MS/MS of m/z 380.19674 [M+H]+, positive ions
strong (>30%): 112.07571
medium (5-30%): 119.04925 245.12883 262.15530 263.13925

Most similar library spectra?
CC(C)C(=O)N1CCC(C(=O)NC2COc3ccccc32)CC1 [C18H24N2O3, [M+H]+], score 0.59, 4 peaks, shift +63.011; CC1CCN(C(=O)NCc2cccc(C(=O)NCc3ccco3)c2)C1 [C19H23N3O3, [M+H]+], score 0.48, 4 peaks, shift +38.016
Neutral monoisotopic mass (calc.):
379.1896
Formula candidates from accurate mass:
C22H25N3O3 (-0.3 ppm), C19H29ClF3NO (+1.3 ppm), C15H22FN9O2 (+3.7 ppm), C19H32ClF2NS (-4.6 ppm); 29 CHNOPSFCl formulas within 5 ppm
Write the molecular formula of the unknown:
C22H25N3O3
Main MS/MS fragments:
262.15530 C14H20N3O2+, 245.12883 C14H17N2O2+, 112.07571 C6H10NO+
Proper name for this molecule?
N4-benzyl-N1-(2,3-dihydro-1-benzofuran-3-yl)piperidine-1,4-dicarboxamide
What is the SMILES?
O=C(NCc1ccccc1)C1CCN(C(=O)NC2COc3ccccc32)CC1
Instrument:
Orbitrap ID-X
Energy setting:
NCE 20%
